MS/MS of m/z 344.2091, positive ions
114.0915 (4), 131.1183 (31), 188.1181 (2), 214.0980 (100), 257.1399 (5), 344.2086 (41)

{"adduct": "[M+H]+", "formula": "C18H25N5O2", "smiles": "Cc1ccc(-n2nc(NC(=O)NCCN3CCOCC3)cc2C)cc1", "instrument": "Bruker timsTOF Pro 2", "collision_energy": "20 eV", "ccs": "191.3"}
